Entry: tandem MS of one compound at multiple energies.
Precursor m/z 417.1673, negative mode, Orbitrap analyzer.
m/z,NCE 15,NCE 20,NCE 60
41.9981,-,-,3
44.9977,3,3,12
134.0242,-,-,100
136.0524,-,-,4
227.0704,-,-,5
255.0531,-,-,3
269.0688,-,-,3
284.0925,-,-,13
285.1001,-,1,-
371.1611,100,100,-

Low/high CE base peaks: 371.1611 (C20H23N2O5-) / 134.0242 (C7H4NO2-).
1. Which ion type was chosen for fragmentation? [M+HCOO]-
2. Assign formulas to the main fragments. 371.1611 C20H23N2O5-, 284.0925 C16H14NO4-, 134.0242 C7H4NO2-
3. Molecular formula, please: C20H24N2O5
4. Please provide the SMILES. Cc1c(OC)cc(C(=O)Nc2cccc(OCC(=O)N(C)C)c2)cc1OC
